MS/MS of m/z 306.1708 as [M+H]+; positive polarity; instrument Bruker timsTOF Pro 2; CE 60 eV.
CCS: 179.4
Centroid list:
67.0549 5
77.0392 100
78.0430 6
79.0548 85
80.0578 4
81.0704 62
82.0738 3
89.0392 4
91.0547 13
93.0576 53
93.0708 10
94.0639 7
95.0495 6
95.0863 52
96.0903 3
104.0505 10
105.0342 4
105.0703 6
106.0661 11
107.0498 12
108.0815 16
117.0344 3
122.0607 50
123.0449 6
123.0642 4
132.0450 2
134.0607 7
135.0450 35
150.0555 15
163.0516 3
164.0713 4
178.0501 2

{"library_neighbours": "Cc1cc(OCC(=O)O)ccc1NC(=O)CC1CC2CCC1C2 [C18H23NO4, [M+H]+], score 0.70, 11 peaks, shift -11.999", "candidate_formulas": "C14H24FNO5 (-1.1 ppm), C17H23NO4 (+2.7 ppm), C15H20FN5O (-5.5 ppm), C12H23F4NO3 (+6.9 ppm); 18 CHNOPSFCl formulas within 10 ppm", "formula": "C17H23NO4", "diagnostic_ions": "77.0392 = phenyl", "smiles": "COC1CCCC(CC(=O)Nc2ccc(C(=O)O)c(C)c2)C1", "name": "4-[2-(3-methoxycyclohexyl)acetamido]-2-methylbenzoic acid"}
